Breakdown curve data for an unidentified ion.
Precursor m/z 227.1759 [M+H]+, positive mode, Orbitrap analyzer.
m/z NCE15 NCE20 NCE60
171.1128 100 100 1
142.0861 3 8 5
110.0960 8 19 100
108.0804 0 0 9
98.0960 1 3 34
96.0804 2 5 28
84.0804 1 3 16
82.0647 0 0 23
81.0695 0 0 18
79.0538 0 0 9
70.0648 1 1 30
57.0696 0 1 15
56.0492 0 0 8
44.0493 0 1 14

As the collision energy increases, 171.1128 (C8H15N2O2+) gives way to 110.0960 (C7H12N+) as the dominant ion.
Q: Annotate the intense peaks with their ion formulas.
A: 171.1128 C8H15N2O2+; 110.0960 C7H12N+; 98.0960 C6H12N+; 96.0804 C6H10N+; 84.0804 C5H10N+; 82.0647 C5H8N+; 81.0695 C6H9+; 70.0648 C4H8N+
Q: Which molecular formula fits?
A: C12H22N2O2
Q: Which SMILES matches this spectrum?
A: CC(C)(C)OC(=O)N1CCCC2(CNC2)C1
